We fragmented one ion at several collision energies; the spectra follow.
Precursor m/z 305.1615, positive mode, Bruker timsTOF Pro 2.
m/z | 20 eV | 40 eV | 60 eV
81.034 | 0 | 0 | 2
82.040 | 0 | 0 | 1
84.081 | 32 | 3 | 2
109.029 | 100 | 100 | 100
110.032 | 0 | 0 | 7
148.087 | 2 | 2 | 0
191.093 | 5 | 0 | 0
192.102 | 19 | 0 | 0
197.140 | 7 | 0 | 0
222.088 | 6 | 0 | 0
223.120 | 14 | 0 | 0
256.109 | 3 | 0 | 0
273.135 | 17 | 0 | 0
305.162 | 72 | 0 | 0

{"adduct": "[M+H]+", "fragments": "273.135 C14H17N4O2+; 223.120 C10H15N4O2+; 192.102 C11H14NO2+; 109.029 C6H5O2+; 84.081 C5H10N+", "formula": "C15H20N4O3", "smiles": "COCc1n[nH]c(C2CCCCN2C(=O)c2ccoc2C)n1"}
